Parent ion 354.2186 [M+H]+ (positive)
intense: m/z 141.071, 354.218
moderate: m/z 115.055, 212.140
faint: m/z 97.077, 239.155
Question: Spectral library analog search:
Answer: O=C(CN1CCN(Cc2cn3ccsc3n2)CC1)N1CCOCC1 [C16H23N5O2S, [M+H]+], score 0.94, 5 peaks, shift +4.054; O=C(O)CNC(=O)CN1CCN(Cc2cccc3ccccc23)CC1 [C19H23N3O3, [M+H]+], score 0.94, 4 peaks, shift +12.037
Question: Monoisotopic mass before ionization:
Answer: 353.2103
Question: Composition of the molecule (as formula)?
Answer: C21H27N3O2
Question: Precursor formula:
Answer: C21H28N3O2+
Question: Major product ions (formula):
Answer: 239.155 C16H19N2+, 212.140 C10H18N3O2+, 141.071 C11H9+, 97.077 C5H9N2+
Question: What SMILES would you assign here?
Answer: O=C(CN1CCN(Cc2cccc3ccccc23)CC1)N1CCOCC1
Question: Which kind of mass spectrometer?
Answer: Bruker timsTOF Pro 2
Question: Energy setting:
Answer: stepped 20/40/60 eV
Question: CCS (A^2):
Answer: 184.6
